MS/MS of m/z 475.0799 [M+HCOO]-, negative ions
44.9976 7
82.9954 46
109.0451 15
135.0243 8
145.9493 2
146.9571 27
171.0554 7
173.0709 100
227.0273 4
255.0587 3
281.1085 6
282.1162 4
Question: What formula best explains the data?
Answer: C21H19FN2O3S2
Question: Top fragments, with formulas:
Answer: 82.9954 C4H3S-
Question: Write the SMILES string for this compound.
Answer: O=C(Cc1ccc(F)cc1)Nc1ccc2c(c1)N(S(=O)(=O)c1cccs1)CCC2
Question: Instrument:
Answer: Orbitrap ID-X
Question: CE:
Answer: NCE 60
